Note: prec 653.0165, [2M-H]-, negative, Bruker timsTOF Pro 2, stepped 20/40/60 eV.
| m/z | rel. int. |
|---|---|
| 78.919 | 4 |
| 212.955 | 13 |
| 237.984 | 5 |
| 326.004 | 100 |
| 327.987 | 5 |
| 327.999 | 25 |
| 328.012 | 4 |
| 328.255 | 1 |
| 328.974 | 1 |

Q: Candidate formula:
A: C13H14BrNO4
Q: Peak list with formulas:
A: 326.004 C13H13BrNO4-; 78.919 Br-
Q: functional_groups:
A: carboxylic acid; amide; benzene ring; morpholine; aryl bromide
Q: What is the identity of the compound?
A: 4-(4-bromo-2-methylbenzoyl)morpholine-2-carboxylic acid
Q: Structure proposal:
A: Cc1cc(Br)ccc1C(=O)N1CCOC(C(=O)O)C1
